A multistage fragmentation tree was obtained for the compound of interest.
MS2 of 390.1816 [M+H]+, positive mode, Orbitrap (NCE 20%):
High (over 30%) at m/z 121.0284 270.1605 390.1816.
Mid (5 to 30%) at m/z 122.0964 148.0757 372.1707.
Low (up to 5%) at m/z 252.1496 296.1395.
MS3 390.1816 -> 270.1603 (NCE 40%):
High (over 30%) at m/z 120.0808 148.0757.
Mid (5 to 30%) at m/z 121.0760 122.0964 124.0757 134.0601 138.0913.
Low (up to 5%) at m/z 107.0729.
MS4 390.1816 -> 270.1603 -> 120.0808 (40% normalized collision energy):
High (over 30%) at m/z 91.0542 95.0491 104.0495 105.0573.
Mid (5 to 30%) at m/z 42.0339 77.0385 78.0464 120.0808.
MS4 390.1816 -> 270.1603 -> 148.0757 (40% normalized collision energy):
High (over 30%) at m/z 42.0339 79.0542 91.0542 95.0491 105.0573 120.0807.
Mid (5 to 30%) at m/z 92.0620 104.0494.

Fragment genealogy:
C23H24N3O3+ -(C7H4O2)-> C16H20N3O+ -(C8H10N2O)-> C8H10N+
C23H24N3O3+ -(C7H4O2)-> C16H20N3O+ -(C7H10N2)-> C9H10NO+
Top-ranked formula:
C23H23N3O3
How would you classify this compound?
Anilides
Structure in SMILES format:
Cc1ccc(NC(=O)c2cccc(N(C)C)c2)cc1NC(=O)c1ccc(O)cc1
